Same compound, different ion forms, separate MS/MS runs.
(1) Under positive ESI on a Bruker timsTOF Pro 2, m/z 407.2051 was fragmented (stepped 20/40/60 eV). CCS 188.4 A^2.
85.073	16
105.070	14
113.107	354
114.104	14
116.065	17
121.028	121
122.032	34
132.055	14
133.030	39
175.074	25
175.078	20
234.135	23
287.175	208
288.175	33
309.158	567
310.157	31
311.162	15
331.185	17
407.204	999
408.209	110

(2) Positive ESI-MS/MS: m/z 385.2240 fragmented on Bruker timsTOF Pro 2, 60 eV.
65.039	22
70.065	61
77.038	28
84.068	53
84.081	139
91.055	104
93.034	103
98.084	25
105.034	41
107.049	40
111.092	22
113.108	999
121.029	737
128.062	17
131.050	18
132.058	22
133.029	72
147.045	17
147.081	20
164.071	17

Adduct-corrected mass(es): 384.2159 from 407.2051 as [M+Na]+, 384.2167 from 385.2240 as [M+H]+.
Q: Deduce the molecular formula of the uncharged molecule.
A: C21H28N4O3
Q: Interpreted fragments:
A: from the [M+Na]+ precursor, 309.158 C17H22N2NaO2+; 287.175 C17H23N2O2+; 133.030 C8H5O2+; 121.028 C7H5O2+; 113.107 C6H13N2+
Q: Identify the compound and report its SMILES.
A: n1c(CC)noc1C(C)N1CCN(C(=O)c2ccccc2OCC2CC2)CC1
Q: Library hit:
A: 1-[2-(cyclopropylmethoxy)benzoyl]-4-[1-(3-ethyl-1,2,4-oxadiazol-5-yl)ethyl]piperazine
